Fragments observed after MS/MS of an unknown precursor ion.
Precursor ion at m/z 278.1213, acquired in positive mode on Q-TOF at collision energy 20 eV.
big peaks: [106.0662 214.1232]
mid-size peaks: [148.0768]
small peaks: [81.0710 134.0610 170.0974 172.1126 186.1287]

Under [M+H]+, neutral M equals 278.1213 - 1.0073 = 277.1140 Da.
Elemental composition C15H19NO2S (+1.3 ppm, RDBE 7), picked from 19 formulas within 10 ppm.
Major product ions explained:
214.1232 C14H16NO+, loss of CH4OS
172.1126 C12H14N+, loss of C3H6O2S
148.0768 C9H10NO+, loss of C6H10OS
106.0662 C7H8N+, loss of C8H12O2S
81.0710 C6H9+, loss of C9H11NO2S
The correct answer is 2-(cyclopent-2-en-1-yl)-N-[2-(methanesulfinylmethyl)phenyl]acetamide, C15H19NO2S, SMILES CS(=O)Cc1ccccc1NC(=O)CC1C=CCC1.
